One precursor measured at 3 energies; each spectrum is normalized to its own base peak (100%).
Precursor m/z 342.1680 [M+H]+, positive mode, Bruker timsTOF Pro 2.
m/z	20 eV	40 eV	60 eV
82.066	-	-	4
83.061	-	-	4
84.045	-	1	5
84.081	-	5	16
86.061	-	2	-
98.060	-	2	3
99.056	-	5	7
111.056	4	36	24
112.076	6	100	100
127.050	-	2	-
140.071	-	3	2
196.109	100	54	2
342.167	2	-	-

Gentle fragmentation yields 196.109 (C9H14N3O2+) as the main ion, while stronger fragmentation makes 112.076 (C6H10NO+) the main ion.
Which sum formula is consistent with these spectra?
C16H19N7O2
Give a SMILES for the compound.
Cc1nnc(C2CN(Cc3nnnn3-c3ccccc3)CC(C)O2)o1
Name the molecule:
(2R,6R)-2-methyl-6-(5-methyl-1,3,4-oxadiazol-2-yl)-4-[(1-phenyl-1H-1,2,3,4-tetrazol-5-yl)methyl]morpholine
